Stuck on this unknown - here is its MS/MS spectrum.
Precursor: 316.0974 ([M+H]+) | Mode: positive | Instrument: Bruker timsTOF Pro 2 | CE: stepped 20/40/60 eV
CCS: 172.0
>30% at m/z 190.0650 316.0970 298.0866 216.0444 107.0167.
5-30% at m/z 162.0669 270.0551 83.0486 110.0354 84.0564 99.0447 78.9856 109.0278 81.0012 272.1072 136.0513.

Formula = C12H17N3O5S
Smiles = CS(=O)(=O)CCn1ccc(NC(=O)C2(C(=O)O)CCC2)n1
